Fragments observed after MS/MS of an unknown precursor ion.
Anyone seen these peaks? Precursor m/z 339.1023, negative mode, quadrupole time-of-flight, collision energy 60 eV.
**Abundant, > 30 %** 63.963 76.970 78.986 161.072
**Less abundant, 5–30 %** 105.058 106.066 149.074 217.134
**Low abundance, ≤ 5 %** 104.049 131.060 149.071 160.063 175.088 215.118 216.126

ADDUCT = [M-H]-
FORMULA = C15H20N2O5S
SMILES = Cc1ccc(C(=O)N2CCCC(C(=O)O)C2)cc1NS(C)(=O)=O
